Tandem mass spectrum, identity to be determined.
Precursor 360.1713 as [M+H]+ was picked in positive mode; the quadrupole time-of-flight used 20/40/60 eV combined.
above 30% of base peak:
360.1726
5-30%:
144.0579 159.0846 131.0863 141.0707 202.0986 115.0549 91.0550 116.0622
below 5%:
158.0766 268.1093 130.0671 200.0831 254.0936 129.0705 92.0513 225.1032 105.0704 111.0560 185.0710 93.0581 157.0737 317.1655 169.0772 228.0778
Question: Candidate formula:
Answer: C22H21N3O2
Question: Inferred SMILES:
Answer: c1(C)ccnc(Oc2ccc(NC(=O)C3CC3c3cccc(C)c3)cc2)n1
Question: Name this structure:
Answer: rac-(1R,2R)-2-(3-methylphenyl)-N-{4-[(4-methylpyrimidin-2-yl)oxy]phenyl}cyclopropane-1-carboxamide
